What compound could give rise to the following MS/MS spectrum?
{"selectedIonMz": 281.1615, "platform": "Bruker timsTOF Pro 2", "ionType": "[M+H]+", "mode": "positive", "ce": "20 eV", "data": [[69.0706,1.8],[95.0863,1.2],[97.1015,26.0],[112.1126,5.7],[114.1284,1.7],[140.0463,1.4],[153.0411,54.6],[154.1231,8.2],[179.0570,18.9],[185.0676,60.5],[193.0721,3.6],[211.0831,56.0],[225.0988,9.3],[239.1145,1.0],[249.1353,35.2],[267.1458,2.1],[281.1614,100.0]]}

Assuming [M+H]+, subtracting the adduct gives 281.1615 - 1.0073 = 280.1542 Da for the neutral.
Filtering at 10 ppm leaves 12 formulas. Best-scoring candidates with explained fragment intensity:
C13H20N4O3 +2.4 ppm, 98%
C11H22F2N4S +3.2 ppm, 57%
C13H28O2S2 +4.1 ppm, 46%
C8H21ClN8O +5.5 ppm, 20%
Fragment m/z 249.1353 (C12H17N4O2+) is derivable from C13H20N4O3 only; C11H22F2N4S lacks the atoms for it.
Assigned: C13H20N4O3; ppm error +2.4; rings + double bonds 6.
Explained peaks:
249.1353 C12H17N4O2+, loss of methanol (CH4O)
211.0831 C8H11N4O3+, loss of C5H10
185.0676 C6H9N4O3+, loss of C7H12
153.0411 C5H5N4O2+, loss of C8H16O
97.1015 C7H13+, loss of C6H8N4O3
Substructure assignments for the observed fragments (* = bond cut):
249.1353 *C(=O)c1cn(CC(=O)N2C(C)CCCC2C)nn1
185.0676 *N(*)C(=O)Cn1cc(C(=O)OC)nn1
97.1015 *C(C)CCCC(*)C
Final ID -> C(=O)(OC)c1cn(CC(=O)N2C(C)CCCC2C)nn1 | C13H20N4O3
